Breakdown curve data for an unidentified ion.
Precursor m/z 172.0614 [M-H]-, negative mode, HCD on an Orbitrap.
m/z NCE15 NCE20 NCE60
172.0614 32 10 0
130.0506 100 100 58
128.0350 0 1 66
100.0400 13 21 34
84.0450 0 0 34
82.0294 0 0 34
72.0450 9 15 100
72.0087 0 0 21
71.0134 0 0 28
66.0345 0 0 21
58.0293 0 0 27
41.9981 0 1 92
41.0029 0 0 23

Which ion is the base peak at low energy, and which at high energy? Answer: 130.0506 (C5H8NO3-) and 72.0450 (C3H6NO-), respectively.
Q: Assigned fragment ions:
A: 130.0506 C5H8NO3-; 128.0350 C5H6NO3-; 100.0400 C4H6NO2-; 84.0450 C4H6NO-; 82.0294 C4H4NO-; 72.0450 C3H6NO-; 72.0087 C2H2NO2-; 71.0134 C3H3O2-
Q: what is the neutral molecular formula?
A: C7H11NO4
Q: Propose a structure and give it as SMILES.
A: CC(=O)N1CC(O)CC1C(=O)O
